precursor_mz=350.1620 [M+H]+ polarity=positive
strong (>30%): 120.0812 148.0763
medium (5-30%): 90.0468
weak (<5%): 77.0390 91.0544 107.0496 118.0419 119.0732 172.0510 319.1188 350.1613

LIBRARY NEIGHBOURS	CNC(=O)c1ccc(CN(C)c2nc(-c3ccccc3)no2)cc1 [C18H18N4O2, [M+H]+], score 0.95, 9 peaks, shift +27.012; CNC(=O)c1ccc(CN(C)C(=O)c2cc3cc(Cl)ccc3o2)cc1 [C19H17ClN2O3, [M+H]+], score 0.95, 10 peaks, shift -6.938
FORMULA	C19H19N5O2
FRAGMENTS	319.1188 C18H15N4O2+; 148.0763 C9H10NO+; 120.0812 C8H10N+; 107.0496 C7H7O+; 91.0544 C7H7+; 90.0468 C7H6+
GROUPS	amide, benzene ring
SMILES	CNC(=O)c1ccc(CN(C)C(=O)c2cnn(-c3ccccc3)n2)cc1
NAME	N-methyl-N-{[4-(methylcarbamoyl)phenyl]methyl}-2-phenyl-2H-1,2,3-triazole-4-carboxamide
INSTRUMENT	Bruker timsTOF Pro 2
COLLISION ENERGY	20/40/60 eV combined
CCS	192.7
